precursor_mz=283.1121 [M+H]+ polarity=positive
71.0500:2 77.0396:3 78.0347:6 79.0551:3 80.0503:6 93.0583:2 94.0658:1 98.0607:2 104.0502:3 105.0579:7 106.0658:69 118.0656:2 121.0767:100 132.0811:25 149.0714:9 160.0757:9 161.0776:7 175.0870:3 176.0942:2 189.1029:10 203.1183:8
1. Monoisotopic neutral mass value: 282.1038
2. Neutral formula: C13H18N2O3S
3. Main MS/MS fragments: 189.1029 C11H13N2O+, 160.0757 C10H10NO+, 149.0714 C8H9N2O+, 121.0767 C7H9N2+, 106.0658 C7H8N+
4. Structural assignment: CC(NC(=O)C1(S(C)(=O)=O)CCC1)c1cccnc1
5. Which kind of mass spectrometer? Bruker timsTOF Pro 2
6. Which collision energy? 40 eV
7. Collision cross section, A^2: 163.0
